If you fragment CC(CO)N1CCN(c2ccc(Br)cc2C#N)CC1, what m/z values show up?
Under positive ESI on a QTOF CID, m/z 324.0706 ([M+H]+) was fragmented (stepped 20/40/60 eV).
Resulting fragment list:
- 324.071 ... 999
- 266.026 ... 145
- 249.003 ... 89
- 222.987 ... 139
- 158.084 ... 112
- 144.069 ... 238
- 132.069 ... 105
- 117.058 ... 114
Ion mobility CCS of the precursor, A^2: 169.0
